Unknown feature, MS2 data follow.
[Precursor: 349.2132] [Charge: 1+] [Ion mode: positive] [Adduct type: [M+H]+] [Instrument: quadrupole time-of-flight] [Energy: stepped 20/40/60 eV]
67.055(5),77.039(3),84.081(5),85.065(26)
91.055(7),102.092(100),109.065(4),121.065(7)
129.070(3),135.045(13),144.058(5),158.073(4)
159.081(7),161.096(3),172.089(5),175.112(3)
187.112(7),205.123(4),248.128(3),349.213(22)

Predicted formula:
C19H28N2O4
Enter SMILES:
COc1ccccc1C1(CNC(=O)NCC2CCCO2)CCOCC1
